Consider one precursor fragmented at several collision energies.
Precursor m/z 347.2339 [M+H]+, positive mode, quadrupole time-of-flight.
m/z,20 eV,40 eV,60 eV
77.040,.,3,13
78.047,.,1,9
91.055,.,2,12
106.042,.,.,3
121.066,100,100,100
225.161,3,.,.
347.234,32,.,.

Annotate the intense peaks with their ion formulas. 121.066 C8H9O+; 91.055 C7H7+; 77.040 C6H5+
Molecular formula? C20H30N2O3
Please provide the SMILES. COCC1(C(=O)N2CCCN(Cc3ccc(OC)cc3)CC2)CCC1
